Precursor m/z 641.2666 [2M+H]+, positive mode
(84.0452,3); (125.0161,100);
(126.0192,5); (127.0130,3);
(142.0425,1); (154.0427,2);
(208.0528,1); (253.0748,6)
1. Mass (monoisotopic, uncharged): 320.1292
2. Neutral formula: C17H21ClN2O2
3. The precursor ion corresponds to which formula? C34H43Cl2N4O4+
4. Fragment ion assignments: 125.0161 C7H6Cl+
5. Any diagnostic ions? 125.0161 = chlorobenzyl
6. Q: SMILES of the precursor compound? C1CC(=O)NC1C(=O)N(CC=C(C)C)Cc1ccc(Cl)cc1
7. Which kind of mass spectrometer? Bruker timsTOF Pro 2
8. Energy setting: 60 eV
9. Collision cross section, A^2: 248.4
